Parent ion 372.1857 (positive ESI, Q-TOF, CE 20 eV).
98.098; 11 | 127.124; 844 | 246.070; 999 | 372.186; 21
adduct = [M+H]+
candidate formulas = C19H25N5OS (+1.2 ppm), C10H26ClN9O4 (-3.2 ppm), C13H27F2N5O3S (-5.0 ppm); 55 CHNOPSFCl formulas within 10 ppm
formula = C19H25N5OS
rdbe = 10
groups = tertiary amine; urea; benzene ring; piperazine
smiles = CCC(c1ccccc1)c1nnc(NC(=O)N2CCN(C3CC3)CC2)s1
